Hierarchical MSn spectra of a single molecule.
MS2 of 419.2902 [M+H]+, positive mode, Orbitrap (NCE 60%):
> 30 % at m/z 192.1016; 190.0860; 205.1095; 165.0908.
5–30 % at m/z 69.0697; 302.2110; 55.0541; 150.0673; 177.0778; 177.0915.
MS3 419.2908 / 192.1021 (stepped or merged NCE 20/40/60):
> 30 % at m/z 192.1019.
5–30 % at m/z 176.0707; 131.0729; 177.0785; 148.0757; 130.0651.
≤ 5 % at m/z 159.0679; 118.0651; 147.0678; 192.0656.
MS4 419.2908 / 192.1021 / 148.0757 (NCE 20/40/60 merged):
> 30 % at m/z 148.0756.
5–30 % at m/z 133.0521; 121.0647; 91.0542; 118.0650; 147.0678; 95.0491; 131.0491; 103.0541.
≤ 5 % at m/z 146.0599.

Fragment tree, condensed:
C24H39N2O4+, minus C13H25NO2 gives C11H14NO2+, minus C2H4O gives C9H10NO+
What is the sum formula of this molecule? C24H38N2O4
Exam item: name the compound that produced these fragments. Valbenazine
What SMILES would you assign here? COc1cc2c(cc1OC)C1CC(OC(=O)C(N)C(C)C)C(CC(C)C)CN1CC2
